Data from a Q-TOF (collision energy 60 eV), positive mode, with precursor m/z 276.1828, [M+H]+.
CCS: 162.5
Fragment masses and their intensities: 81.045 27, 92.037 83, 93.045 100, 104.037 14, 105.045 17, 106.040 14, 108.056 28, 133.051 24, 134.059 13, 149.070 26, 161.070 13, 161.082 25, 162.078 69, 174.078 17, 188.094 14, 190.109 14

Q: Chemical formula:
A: C14H21N5O
Q: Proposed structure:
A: C1(C)CN(c2nnc(-c3ccc[nH]3)n2CC)CCCO1
